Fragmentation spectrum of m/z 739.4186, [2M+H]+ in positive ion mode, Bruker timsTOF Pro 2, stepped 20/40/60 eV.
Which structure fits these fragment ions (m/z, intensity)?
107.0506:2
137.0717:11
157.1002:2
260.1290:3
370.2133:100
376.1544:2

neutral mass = 369.2052
precursor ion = C42H55N6O6+
fragments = 370.2133 C21H28N3O3+, 137.0717 C7H9N2O+
formula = C21H27N3O3
rdbe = 10
groups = carboxylic acid, amide, benzene ring, piperidine, pyrazole
smiles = Cc1nn(C)c(C)c1C(=O)N1CCC(C(CC(=O)O)c2ccccc2)CC1
